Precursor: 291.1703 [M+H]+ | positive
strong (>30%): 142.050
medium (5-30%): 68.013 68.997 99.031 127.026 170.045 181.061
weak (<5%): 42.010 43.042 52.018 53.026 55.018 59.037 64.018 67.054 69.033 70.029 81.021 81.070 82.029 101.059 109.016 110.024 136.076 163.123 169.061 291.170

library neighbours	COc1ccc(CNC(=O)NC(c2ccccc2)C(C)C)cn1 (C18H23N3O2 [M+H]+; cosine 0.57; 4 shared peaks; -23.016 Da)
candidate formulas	C16H22N2O3 (-0.1 ppm), C9H22N8OS (-2.4 ppm), C11H23ClN6O (+2.9 ppm), C10H23N6O2P (+3.5 ppm), C11H22F4N2O2 (+4.4 ppm); 7 CHNOPSFCl formulas within 5 ppm
formula	C16H22N2O3
precursor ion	C16H23N2O3+
smiles	COc1c[nH]c(C(=O)NC2CC2C2CCCCC2)cc1=O
instrument	Orbitrap ID-X, MSn scans merged into one pseudo-MS2
collision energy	stepped or merged NCE 20/30/40/60
